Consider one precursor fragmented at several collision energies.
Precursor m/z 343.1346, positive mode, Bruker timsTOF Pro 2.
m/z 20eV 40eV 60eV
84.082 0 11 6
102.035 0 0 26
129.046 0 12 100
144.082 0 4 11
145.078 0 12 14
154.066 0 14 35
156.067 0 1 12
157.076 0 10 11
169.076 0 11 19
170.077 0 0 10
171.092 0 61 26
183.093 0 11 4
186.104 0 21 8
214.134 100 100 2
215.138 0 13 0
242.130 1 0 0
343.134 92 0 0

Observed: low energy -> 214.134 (C13H16N3+) base peak; high energy -> 129.046 (C8H5N2+) base peak.
adduct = [M+H]+
formula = C16H18N6OS
smiles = N#Cc1ccccc1N1CCCN(CC(=O)Nc2nncs2)CC1
name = 2-[4-(2-cyanophenyl)-1,4-diazepan-1-yl]-N-(1,3,4-thiadiazol-2-yl)acetamide
